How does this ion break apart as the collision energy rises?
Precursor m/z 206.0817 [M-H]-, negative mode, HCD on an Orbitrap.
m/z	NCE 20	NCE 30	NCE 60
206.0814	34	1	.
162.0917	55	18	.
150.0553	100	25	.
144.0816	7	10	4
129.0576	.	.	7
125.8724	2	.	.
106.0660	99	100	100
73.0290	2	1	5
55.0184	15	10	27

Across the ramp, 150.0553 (C8H8NO2-) is the base peak at the low end and 106.0660 (C7H8N-) at the high end.
formula	C11H13NO3
smiles	CCC(=O)Nc1c(C)cccc1C(=O)O
